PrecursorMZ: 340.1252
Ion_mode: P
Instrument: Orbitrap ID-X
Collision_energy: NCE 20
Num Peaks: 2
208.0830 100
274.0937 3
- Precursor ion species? [M+H]+
- Candidate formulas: C13H17N5O6 (+0.1 ppm), C14H24ClFNO3P (+3.8 ppm), C8H17F4N5O5 (+4.0 ppm), C12H21NO10 (+4.1 ppm); 32 CHNOPSFCl formulas within 5 ppm
- What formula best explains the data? C13H17N5O6
- Assign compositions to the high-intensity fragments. 208.0830 C8H10N5O2+
- Annotated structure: C=CCn1c(=O)n(C2OC(CO)C(O)C2O)c2[nH]c(N)nc(=O)c21
